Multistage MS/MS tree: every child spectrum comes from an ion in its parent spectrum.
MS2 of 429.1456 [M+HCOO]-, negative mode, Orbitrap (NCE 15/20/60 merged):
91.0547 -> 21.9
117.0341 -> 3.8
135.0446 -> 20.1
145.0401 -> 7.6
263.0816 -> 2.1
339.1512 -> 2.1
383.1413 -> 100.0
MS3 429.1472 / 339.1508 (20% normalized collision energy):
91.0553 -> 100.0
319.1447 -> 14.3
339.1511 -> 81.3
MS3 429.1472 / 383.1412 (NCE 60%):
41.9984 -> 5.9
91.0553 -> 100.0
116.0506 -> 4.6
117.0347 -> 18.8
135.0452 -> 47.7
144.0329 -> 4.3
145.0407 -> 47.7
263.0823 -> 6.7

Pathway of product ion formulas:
C22H22FN2O6-, minus C2H2O4 gives C20H20FN2O2-
C22H22FN2O6-, minus CH2O2 gives C21H20FN2O4-
Suggest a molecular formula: C21H21FN2O4. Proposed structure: O=C(Cc1cccc(C(=O)O)c1)NC1CCN(C(=O)c2ccccc2F)CC1.
